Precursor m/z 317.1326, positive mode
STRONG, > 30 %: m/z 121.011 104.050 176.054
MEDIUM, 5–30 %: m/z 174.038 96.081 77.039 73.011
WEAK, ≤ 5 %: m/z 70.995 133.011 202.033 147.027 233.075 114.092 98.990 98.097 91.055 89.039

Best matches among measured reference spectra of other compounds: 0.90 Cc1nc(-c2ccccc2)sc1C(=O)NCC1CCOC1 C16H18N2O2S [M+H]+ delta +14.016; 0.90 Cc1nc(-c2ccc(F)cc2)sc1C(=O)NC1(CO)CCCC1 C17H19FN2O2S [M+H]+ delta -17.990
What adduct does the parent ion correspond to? [M+H]+
What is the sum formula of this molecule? C17H20N2O2S
Parent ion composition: C17H21N2O2S+
Report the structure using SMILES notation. Cc1nc(-c2ccccc2)sc1C(=O)N(C)C1CCCC1O
Identity: N-[(1R,2R)-2-hydroxycyclopentyl]-N,4-dimethyl-2-phenyl-1,3-thiazole-5-carboxamide
Instrument: Bruker timsTOF Pro 2
Which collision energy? 60 eV
CCS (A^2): 177.3
